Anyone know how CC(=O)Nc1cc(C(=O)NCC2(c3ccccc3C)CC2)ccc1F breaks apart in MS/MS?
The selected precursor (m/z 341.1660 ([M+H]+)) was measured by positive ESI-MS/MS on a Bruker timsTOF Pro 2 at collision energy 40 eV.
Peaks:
mz <- c(105.070, 110.040, 115.055, 117.070, 138.035, 145.102, 152.051, 180.046)
ab <- c(5, 27, 5, 16, 24, 8, 13, 100)
